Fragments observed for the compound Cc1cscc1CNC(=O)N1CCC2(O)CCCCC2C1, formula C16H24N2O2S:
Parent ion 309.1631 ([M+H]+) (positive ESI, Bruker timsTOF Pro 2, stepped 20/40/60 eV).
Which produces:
mass/charge, RA %, ion
67.055, 6, C5H7+
77.039, 7, C6H5+
79.055, 8, C6H7+
93.070, 10, C7H9+
109.101, 14, C8H13+
111.027, 74, C6H7S+
119.086, 9, C9H11+
121.102, 8, C9H13+
122.097, 30, C8H12N+
136.112, 6, C9H14N+
138.128, 51, C9H16N+
164.107, 100, C10H14NO+
182.118, 7, C10H16NO2+
193.134, 17, C11H17N2O+
291.153, 80, C16H23N2OS+
309.163, 8, C16H25N2O2S+
Collision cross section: 172.6
